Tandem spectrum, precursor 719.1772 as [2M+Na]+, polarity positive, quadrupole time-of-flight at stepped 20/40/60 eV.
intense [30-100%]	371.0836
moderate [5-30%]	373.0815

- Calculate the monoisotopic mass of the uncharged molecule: 348.0944
- What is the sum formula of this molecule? C17H17FN2O3S
- What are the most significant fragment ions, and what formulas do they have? 371.0836 C17H17FN2NaO3S+
